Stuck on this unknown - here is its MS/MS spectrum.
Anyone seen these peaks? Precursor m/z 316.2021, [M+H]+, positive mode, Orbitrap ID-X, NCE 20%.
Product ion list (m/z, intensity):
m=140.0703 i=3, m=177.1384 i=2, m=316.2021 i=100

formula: C18H25N3O2
smiles: CN1CCC(C(=O)N2CCC(Cc3cccnc3)CC2)CC1=O
